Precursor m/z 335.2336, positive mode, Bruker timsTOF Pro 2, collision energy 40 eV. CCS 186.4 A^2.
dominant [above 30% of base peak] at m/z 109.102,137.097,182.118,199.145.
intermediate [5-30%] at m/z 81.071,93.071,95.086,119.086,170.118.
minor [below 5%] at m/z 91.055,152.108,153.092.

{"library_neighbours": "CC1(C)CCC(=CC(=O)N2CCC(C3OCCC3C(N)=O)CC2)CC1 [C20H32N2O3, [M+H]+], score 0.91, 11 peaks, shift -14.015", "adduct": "[M+H]+", "candidate_formulas": "C19H30N2O3 (+2.0 ppm), C14H31ClN6O (+4.6 ppm), C17H29F3N2O (+9.4 ppm); 16 CHNOPSFCl formulas within 10 ppm", "formula": "C19H30N2O3", "fragments": "199.145 C10H19N2O2+, 182.118 C10H16NO2+, 137.097 C9H13O+, 109.102 C8H13+, 93.071 C7H9+", "smiles": "CC1CCC(=CC(=O)N2CCC(C3OCCC3C(N)=O)CC2)CC1", "name": "(2R,3S)-2-{1-[2-(4-methylcyclohexylidene)acetyl]piperidin-4-yl}oxolane-3-carboxamide"}
